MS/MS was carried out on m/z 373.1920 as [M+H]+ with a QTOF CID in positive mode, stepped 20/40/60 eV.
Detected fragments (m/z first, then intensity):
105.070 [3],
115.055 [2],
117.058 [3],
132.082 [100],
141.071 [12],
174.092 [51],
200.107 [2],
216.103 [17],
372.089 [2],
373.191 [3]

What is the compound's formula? C24H24N2O2
SMILES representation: CC(=O)N1CCc2ccccc2C1CC(=O)NCc1ccc2ccccc2c1
